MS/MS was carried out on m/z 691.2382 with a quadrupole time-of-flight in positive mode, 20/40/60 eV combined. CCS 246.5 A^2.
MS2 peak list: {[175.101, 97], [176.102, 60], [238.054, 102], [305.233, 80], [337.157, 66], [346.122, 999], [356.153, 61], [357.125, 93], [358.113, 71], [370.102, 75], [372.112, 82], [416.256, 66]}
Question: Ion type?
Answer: [2M+H]+
Question: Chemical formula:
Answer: C17H19N3O3S
Question: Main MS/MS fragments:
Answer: 346.122 C17H20N3O3S+; 238.054 C11H12NO3S+
Question: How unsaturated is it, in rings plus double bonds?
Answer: 10
Question: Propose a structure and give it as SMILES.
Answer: Cc1ccc(NS(=O)(=O)c2ccc(N3CCCC3=O)cc2C)nc1
